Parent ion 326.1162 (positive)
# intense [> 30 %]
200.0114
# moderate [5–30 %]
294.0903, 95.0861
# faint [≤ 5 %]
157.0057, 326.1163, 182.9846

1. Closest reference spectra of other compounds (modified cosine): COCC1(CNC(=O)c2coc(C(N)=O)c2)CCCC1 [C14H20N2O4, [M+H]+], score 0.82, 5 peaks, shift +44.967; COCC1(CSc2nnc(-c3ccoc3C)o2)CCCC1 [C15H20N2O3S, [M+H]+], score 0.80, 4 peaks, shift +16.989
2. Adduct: [M+H]+
3. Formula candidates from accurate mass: C17H15F4NO (-0.2 ppm), C17H16ClN5 (-1.5 ppm), C16H20ClNO4 (+2.6 ppm), C14H25ClFNS2 (-3.6 ppm), C15H15N7S (-6.3 ppm); 54 CHNOPSFCl formulas within 10 ppm
4. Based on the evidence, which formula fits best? C16H20ClNO4
5. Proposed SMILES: COCCC1(NC(=O)c2cc(Cl)c3c(c2)OCO3)CCCC1
6. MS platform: Bruker timsTOF Pro 2
7. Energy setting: 20 eV
8. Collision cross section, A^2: 173.9
